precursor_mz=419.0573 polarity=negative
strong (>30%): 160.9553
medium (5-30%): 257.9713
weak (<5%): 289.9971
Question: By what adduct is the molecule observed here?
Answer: [M-H]-
Question: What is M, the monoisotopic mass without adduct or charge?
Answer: 420.0644
Question: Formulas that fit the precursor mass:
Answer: C20H18Cl2N2O4 (+0.5 ppm), C19H10ClFN8O (-1.0 ppm), C12H20F3N4O3PS2 (-4.9 ppm); 152 CHNOPSFCl formulas within 5 ppm
Question: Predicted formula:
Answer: C20H18Cl2N2O4
Question: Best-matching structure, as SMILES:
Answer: COC(=O)C(Cc1c[nH]c2ccccc12)NC(=O)COc1ccc(Cl)cc1Cl
Question: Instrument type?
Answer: Orbitrap ID-X
Question: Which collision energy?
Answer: NCE 20%
